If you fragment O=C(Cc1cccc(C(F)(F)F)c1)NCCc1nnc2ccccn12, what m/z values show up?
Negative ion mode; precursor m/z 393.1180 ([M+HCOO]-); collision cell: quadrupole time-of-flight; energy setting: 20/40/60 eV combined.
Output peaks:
mz = 159.0424, 187.0608, 347.1137
rel_int = 100, 7, 70
label = C8H6F3-, C9H7N4O-, C17H14F3N4O-
